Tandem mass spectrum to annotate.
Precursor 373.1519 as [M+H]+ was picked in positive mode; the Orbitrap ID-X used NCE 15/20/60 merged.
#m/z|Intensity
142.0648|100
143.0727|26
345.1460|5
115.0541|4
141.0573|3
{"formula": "C19H16N8O", "groups": "alcohol; benzene ring; pyridine; pyrazole", "smiles": "OCCn1cc(-c2cnc3nnn(Cc4ccc5ncccc5c4)c3n2)cn1"}
